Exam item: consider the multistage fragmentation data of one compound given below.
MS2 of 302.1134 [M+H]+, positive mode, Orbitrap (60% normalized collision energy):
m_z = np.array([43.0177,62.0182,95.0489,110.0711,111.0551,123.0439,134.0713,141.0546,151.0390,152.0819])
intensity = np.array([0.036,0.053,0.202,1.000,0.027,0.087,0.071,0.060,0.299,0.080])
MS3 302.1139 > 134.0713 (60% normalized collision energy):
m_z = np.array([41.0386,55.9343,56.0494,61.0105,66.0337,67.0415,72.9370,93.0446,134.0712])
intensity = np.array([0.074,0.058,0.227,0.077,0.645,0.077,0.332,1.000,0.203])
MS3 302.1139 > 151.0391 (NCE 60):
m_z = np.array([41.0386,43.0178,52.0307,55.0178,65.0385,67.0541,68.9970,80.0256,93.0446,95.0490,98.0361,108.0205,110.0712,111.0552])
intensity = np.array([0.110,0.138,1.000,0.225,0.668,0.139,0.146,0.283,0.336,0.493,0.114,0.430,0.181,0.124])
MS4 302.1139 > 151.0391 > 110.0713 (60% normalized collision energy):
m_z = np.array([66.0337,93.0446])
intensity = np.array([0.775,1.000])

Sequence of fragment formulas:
C15H16N3O4+ -(C7H9N3O)-> C8H7O3+
Q: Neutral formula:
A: C15H15N3O4
Q: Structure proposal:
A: COc1ccc(Oc2ncccc2NC(C)=O)c(C(N)=O)c1
